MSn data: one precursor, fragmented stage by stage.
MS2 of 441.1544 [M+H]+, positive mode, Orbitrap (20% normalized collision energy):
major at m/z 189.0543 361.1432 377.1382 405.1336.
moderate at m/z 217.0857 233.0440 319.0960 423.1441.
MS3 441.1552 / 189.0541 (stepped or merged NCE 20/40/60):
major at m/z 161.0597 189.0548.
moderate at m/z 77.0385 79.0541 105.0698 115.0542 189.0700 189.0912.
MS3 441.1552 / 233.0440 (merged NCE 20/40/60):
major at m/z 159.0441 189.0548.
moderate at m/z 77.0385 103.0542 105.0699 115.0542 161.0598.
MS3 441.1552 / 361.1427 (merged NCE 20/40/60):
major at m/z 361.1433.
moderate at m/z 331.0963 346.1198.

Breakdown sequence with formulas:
C24H25O8+, minus C13H16O5 gives C11H9O3+
C24H25O8+, minus C12H16O3 gives C12H9O5+
C24H25O8+, minus CH4O4 gives C23H21O4+
{"formula": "C24H24O8", "class": "Phenylpropanoids and polyketides > Depsides and depsidones", "np_class": "Polyketides > Aromatic polyketides > Depsidones", "smiles": "c1(OC)cc(C(C)=CC)c2c(c1C)OC(=O)c1c(C(C)=CC(=O)O)cc(O)c(CO)c1O2", "name": "Auranticin A", "reported_from": "Pycnidiophora aurantiaca"}
